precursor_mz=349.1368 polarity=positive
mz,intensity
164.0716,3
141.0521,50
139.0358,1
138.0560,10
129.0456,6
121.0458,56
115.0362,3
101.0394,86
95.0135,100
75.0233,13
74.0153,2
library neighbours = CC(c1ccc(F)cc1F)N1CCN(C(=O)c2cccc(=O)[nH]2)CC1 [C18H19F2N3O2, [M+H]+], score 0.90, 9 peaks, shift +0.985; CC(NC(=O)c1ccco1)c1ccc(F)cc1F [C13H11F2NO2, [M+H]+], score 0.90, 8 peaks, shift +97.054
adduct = [M+H]+
neutral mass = 348.1285
candidate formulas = C17H23ClF2O3 (-2.5 ppm), C18H18F2N2O3 (+2.8 ppm), C8H16F4N8O3 (+3.9 ppm); 84 CHNOPSFCl formulas within 10 ppm
formula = C18H18F2N2O3
smiles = CC(C(=O)N1CCN(C(=O)c2ccco2)CC1)c1c(F)cccc1F
name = 2-(2,6-difluorophenyl)-1-[4-(furan-2-carbonyl)piperazin-1-yl]propan-1-one
instrument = Bruker timsTOF Pro 2
collision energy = 60 eV
ccs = 177.4
